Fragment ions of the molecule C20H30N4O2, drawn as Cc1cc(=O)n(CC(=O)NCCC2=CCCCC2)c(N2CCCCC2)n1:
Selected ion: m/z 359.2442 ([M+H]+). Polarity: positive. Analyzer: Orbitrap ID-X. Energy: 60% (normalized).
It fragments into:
1) 67.0540/3% (C5H7+)
2) 84.0442/7% (C4H6NO+)
3) 111.0914/3%
4) 124.1118/3% (C8H14N+)
5) 138.0659/2% (C6H8N3O+)
6) 176.1181/14% (C10H14N3+)
7) 192.1130/3% (C10H14N3O+)
8) 194.1286/100% (C10H16N3O+)
9) 206.1291/2% (C11H16N3O+)
